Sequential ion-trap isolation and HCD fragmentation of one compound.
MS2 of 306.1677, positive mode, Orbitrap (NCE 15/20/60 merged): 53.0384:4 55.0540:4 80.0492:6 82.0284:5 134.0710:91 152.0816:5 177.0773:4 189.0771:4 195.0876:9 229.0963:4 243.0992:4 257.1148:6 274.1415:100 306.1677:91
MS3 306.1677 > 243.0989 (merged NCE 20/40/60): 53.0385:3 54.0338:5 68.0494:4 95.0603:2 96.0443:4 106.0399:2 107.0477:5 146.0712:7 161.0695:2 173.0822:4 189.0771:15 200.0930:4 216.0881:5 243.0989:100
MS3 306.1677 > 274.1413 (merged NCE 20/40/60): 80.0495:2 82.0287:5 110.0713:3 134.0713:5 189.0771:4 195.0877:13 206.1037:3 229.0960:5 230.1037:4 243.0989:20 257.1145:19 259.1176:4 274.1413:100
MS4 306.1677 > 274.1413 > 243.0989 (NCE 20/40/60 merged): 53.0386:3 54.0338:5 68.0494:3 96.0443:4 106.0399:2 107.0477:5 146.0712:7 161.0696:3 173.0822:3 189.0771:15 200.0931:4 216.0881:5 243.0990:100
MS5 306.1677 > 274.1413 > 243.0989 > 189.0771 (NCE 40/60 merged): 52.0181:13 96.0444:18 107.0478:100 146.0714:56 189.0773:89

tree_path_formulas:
C13H20N7O2+ -(C2H9NO)-> C11H11N6O+
C13H20N7O2+ -(CH4O)-> C12H16N7O+ -(CH5N)-> C11H11N6O+ -(C2H2N2)-> C9H9N4O+
ADDUCT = [M+H]+
FORMULA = C13H19N7O2
SMILES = COCc1nc2n(n1)CC(NC(=O)Nc1cnn(C)c1)CC2
